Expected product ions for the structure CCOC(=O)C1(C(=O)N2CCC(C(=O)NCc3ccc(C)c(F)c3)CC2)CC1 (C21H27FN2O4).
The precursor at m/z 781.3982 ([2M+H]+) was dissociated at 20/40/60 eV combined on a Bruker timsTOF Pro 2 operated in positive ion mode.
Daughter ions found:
over 30%	391.2027 [C21H28FN2O4+]
5 to 30%	113.0236 [C5H5O3+]	123.0582
up to 5%	112.0732	141.0561	178.0872	223.1068 [C11H15N2O3+]	233.1451 [C14H18FN2+]	252.1232 [C13H18NO4+]	345.1495
Ion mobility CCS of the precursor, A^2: 285.0
